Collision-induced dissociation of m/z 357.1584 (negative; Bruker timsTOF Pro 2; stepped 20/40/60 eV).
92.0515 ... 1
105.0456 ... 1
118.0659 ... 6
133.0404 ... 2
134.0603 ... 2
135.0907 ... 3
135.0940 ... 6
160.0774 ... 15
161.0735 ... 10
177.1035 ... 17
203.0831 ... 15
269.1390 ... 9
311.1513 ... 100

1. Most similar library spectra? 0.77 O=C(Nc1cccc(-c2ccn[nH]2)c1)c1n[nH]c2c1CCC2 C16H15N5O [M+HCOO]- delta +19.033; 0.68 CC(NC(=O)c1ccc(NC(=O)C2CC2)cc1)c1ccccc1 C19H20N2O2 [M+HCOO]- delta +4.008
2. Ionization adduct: [M+HCOO]-
3. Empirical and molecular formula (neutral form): C17H20N4O2
4. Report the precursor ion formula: C18H21N4O4-
5. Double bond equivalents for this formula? 10
6. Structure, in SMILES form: c1cc(NC(C)=O)cc(C(C)NC(=O)NCc2cccnc2)c1
